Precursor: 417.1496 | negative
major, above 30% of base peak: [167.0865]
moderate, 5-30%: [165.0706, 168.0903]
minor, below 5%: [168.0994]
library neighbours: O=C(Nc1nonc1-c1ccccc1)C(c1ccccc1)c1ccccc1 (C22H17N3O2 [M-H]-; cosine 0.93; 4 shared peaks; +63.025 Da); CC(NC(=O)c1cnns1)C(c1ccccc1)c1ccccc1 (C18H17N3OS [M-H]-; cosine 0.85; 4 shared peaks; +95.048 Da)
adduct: [M+HCOO]-
candidate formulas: C20H24N2O3S (+1.7 ppm), C11H21N10O3P (-5.8 ppm), C13H21FN8O2S (+5.8 ppm), C14H29ClN2O5S (+7.6 ppm), C17H25ClF4O2 (+9.3 ppm); 97 CHNOPSFCl formulas within 10 ppm
formula: C20H24N2O3S
fragments: 167.0865 C13H11-, 165.0706 C5H13N2O2S-
smiles: O=C(NCCN1CCS(=O)(=O)CC1)C(c1ccccc1)c1ccccc1
instrument: Bruker timsTOF Pro 2
collision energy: 60 eV
ccs: 196.9
